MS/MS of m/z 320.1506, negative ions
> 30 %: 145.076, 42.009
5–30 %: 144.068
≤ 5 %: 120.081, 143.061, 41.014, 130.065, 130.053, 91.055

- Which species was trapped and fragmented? [M-H]-
- Formula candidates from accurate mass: C15H25F2NO2S (+1.5 ppm), C10H20F5N5O (-2.9 ppm), C18H19N5O (-3.4 ppm); 12 CHNOPSFCl formulas within 5 ppm
- Formula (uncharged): C18H19N5O
- Precursor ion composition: C18H18N5O-
- What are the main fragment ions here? 120.081 C8H10N-
- Which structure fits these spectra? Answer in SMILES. Cc1ccc(-n2nnnc2CNC(=O)Cc2ccccc2)cc1C
- Instrument: Orbitrap ID-X
- Energy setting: 60% (normalized)
